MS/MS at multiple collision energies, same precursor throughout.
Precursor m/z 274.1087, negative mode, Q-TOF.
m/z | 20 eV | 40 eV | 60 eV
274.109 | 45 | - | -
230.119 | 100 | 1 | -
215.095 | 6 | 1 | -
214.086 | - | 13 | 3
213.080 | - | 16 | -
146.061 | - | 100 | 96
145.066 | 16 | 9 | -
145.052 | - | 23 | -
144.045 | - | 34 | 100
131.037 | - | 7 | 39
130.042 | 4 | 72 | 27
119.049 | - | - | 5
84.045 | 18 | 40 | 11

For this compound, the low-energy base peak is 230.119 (C14H16NO2-) and the high-energy base peak is 144.045 (C9H6NO-).
1. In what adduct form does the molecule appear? [M-H]-
2. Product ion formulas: 230.119 C14H16NO2-; 214.086 C13H12NO2-; 213.080 C13H11NO2-; 146.061 C9H8NO-; 145.066 C10H9O-; 144.045 C9H6NO-; 130.042 C9H6O-; 84.045 C4H6NO-
3. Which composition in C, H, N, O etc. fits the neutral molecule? C15H17NO4
4. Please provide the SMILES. COc1cccc2c1CCC2NC(=O)C1(C(=O)O)CC1
5. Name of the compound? 1-[(4-methoxy-2,3-dihydro-1H-inden-1-yl)carbamoyl]cyclopropane-1-carboxylic acid
